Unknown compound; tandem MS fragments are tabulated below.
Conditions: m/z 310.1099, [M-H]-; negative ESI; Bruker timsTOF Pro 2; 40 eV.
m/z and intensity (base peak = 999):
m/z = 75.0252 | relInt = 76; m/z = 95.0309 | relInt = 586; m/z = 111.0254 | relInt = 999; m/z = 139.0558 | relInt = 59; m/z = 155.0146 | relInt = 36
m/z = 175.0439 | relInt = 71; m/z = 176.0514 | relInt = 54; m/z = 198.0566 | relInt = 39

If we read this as [M-H]-, the neutral should be 310.1099 + 1.0073 = 311.1172 Da.
Of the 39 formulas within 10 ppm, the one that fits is C15H18FNO5 (+0.9 ppm, RDBE 7).
Top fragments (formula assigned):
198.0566 C9H9FNO3-, loss of C6H8O2
176.0514 C10H7FNO-, loss of C5H10O4
175.0439 C10H6FNO-, loss of C5H11O4
111.0254 C6H4FO-, loss of C9H13NO4
95.0309 C6H4F-, loss of C9H13NO5
The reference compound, CCOc1c(F)cccc1C(=O)N1CCOC(CC(=O)O)C1, has the formula C15H18FNO5.
